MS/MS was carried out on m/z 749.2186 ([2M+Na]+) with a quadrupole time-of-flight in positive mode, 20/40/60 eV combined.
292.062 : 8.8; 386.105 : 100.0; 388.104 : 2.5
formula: C18H21NO5S
fragments: 292.062 C12H15NNaO4S+
groups: amide, sulfone, methoxy, benzene ring, furan
smiles: O=S1(=O)CCC(N(Cc2ccc(C)o2)C(=O)c2ccc(OC)cc2)C1
